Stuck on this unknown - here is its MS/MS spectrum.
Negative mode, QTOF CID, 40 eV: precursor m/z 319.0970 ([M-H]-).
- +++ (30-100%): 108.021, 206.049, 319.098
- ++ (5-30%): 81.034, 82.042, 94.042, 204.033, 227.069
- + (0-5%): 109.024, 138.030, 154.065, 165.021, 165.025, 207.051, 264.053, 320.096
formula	C15H17ClN4O2
smiles	O=C(Nc1ccnn1Cc1ccc(Cl)cc1)C1CNCCO1
